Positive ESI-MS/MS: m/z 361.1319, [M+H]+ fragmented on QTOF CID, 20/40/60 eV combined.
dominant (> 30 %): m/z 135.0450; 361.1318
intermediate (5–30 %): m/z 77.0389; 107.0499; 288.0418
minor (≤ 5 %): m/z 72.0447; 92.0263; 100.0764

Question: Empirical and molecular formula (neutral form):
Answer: C19H21ClN2O3
Question: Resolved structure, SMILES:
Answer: CCN(CC)C(=O)c1ccc(NC(=O)c2ccc(OC)cc2)cc1Cl
Question: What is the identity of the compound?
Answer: 2-chloro-N,N-diethyl-4-(4-methoxybenzamido)benzamide
